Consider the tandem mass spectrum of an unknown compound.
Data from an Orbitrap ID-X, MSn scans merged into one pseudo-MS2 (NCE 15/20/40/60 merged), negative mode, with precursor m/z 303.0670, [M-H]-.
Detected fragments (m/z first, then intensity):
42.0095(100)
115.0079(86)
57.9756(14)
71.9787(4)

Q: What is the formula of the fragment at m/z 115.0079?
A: C2H3N4S-
Q: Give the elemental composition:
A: C12H12N6O2S
Q: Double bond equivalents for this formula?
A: 10
Q: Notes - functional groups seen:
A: thioether, benzene ring, pyrimidine
Q: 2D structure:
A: Cn1nnnc1SCCn1c(=O)[nH]c2ccccc2c1=O
